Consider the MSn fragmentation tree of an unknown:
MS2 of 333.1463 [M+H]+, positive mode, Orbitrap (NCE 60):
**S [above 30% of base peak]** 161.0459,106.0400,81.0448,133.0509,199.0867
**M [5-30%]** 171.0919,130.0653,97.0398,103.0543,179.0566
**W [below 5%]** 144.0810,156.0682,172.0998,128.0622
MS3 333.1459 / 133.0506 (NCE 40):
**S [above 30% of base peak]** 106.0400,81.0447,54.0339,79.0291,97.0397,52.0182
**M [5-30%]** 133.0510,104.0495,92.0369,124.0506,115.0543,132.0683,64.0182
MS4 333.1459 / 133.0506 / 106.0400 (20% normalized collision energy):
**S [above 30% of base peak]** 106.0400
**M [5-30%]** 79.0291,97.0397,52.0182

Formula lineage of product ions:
C18H17N6O+, minus C12H12N2O gives C6H5N4+, minus CHN gives C5H4N3+
Question: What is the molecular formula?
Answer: C18H16N6O
Question: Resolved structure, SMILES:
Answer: Cc1cc(C)n(-c2ccc(C(=O)Nc3cn4cccnc4n3)cc2)n1
